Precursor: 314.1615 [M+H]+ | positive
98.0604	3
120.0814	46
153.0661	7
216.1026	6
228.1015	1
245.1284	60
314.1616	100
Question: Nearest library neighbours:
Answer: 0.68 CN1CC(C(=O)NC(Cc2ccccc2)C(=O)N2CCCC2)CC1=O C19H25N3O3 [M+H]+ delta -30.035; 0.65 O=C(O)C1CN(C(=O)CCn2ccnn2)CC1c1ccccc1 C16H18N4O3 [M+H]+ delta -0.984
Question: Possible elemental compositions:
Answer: C16H19N5O2 (+1.1 ppm), C12H24FNO7 (+1.7 ppm), C13H23ClF3N3 (+3.1 ppm); 26 CHNOPSFCl formulas within 10 ppm
Question: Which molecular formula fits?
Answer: C16H19N5O2
Question: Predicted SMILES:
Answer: O=C1CCC(C(=O)NCc2ccc(Cn3cncn3)cc2)CN1
Question: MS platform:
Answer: Bruker timsTOF Pro 2
Question: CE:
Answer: 20 eV
Question: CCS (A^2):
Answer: 164.7
